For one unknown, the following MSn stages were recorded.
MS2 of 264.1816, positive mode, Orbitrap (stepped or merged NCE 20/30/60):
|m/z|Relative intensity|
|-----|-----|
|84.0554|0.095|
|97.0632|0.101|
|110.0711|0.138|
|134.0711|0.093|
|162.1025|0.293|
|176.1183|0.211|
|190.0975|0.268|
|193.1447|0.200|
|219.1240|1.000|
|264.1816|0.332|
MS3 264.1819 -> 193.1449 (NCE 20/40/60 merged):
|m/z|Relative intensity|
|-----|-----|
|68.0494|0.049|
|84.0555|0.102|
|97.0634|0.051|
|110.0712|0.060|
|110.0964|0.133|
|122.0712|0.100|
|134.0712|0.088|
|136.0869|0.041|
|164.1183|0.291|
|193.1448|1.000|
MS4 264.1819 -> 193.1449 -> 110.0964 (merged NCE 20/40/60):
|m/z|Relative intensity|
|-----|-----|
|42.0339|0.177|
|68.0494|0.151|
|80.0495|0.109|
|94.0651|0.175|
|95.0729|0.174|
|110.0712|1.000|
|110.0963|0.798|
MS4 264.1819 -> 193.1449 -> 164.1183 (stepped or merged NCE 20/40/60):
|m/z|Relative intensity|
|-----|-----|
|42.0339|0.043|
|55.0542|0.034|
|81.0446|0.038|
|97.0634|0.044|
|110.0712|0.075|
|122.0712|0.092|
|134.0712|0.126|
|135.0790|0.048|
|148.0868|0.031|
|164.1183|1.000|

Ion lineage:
C13H22N5O+ -(C3H5NO)-> C10H17N4+ -(C3H5N3)-> C7H12N+
C13H22N5O+ -(C3H5NO)-> C10H17N4+ -(CH3N)-> C9H14N3+
Which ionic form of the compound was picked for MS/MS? [M+H]+. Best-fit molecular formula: C13H21N5O. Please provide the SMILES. CCNC(=O)N1CC(c2n[nH]c(C)n2)C(C2CC2)C1.
